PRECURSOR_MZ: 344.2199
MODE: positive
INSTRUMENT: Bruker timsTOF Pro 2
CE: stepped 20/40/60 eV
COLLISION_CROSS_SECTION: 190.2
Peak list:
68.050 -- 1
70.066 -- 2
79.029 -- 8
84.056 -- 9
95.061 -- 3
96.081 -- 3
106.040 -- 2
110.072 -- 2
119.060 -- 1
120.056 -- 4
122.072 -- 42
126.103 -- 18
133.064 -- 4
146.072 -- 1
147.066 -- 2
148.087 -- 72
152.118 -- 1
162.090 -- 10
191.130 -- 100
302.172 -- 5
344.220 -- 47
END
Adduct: [M+H]+. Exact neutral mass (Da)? 343.2121. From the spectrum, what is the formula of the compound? C17H25N7O. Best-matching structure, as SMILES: CC(C(=O)Nc1ccnn1C(C)C)N1CCN(c2cnccn2)CC1.
